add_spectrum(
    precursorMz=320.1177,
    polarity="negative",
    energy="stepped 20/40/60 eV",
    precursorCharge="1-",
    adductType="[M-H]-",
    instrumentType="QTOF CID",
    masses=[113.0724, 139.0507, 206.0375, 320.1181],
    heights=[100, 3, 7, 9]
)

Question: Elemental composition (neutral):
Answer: C16H20ClN3O2
Question: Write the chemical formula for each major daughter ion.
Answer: 206.0375 C11H9ClNO-; 139.0507 C6H7N2O2-; 113.0724 C5H9N2O-
Question: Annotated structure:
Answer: O=C1CCN(C(=O)NC(c2ccc(Cl)cc2)C2CC2)CCN1
